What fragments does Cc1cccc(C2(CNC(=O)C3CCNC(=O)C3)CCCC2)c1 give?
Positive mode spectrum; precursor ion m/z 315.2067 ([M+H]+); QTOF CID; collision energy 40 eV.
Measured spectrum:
FAINT (up to 5%): [143.082 131.086 103.055 77.038]
MODERATE (5 to 30%): [98.060 81.070 79.054]
INTENSE (over 30%): [126.055 105.070]
